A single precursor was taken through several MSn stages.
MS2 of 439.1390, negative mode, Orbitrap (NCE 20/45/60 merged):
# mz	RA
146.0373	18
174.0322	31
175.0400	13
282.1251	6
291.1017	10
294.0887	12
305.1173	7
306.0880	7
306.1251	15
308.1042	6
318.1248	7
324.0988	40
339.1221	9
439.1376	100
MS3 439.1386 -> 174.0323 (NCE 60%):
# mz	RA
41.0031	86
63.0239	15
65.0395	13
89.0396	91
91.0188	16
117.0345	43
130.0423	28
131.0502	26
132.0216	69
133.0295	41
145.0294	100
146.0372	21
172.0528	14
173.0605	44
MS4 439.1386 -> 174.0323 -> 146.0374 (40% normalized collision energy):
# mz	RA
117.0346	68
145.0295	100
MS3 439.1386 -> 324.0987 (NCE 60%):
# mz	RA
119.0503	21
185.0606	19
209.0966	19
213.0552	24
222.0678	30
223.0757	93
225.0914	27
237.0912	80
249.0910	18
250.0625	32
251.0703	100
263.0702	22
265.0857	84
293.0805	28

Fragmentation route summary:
C24H23O8- -(C14H17O5)-> C10H6O3- -(CO)-> C9H6O2-
C24H23O8- -(C5H7O3)-> C19H16O5-
Adduct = [M-H]-
Formula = C24H24O8
Name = Auranticin A
Smiles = CC=C(C)c1cc(OC)c(C)c2c1Oc1c(CO)c(O)cc(C(C)=CC(=O)O)c1C(=O)O2
